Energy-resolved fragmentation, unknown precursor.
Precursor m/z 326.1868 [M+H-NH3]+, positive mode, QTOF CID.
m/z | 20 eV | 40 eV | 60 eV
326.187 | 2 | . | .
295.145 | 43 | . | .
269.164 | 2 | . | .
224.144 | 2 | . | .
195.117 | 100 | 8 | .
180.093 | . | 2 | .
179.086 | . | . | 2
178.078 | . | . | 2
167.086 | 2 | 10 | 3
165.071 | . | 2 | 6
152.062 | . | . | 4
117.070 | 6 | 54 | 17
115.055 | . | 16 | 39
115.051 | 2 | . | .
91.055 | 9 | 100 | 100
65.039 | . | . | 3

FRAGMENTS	117.070 C9H9+, 115.055 C9H7+, 91.055 C7H7+
FORMULA	C19H26N4O2
SMILES	Cc1[nH]ncc1C(=O)N(Cc1ccccc1)C(C)CN1CCOCC1
NAME	N-benzyl-5-methyl-N-[1-(morpholin-4-yl)propan-2-yl]-1H-pyrazole-4-carboxamide
